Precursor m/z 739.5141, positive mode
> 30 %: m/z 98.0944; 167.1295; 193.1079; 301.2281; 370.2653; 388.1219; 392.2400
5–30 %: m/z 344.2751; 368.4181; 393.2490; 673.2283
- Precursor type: [2M+H]+
- Elemental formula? C21H31N5O
- SMILES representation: CCc1ccc(C(C)(C)CNC(=O)N2CCCC(Cn3ccnn3)C2)cc1
- Which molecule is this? N-[2-(4-ethylphenyl)-2-methylpropyl]-3-[(1H-1,2,3-triazol-1-yl)methyl]piperidine-1-carboxamide
- Which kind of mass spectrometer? Bruker timsTOF Pro 2
- Collision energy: 60 eV
- CCS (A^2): 269.4
